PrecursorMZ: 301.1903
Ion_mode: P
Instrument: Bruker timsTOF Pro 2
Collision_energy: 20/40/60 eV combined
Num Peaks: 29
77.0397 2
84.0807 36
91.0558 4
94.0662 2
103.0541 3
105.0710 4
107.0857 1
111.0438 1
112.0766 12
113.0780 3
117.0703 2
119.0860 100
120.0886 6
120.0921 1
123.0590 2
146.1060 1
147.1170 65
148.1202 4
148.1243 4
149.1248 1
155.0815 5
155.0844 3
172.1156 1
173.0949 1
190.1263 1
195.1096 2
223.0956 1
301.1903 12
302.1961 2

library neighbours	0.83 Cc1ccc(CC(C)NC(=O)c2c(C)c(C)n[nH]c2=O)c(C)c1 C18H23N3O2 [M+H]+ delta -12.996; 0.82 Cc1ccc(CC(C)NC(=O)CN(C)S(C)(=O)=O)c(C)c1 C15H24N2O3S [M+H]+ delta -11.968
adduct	[M+H-NH3]+
neutral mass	317.2103
formula	C18H27N3O2
rdbe	7
smiles	C(N)(=O)N1CCCC(C(=O)NC(C)Cc2ccc(C)cc2C)C1
